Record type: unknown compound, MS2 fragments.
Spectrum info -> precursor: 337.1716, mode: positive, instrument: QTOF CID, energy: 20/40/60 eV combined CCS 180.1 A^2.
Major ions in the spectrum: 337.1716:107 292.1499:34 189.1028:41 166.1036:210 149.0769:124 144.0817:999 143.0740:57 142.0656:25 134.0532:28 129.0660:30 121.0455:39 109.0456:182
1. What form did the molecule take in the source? [M+H]+
2. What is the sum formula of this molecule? C21H21FN2O
3. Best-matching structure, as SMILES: Cc1ccc2c(CC(=O)NCC3(c4cccc(F)c4)CC3)c[nH]c2c1
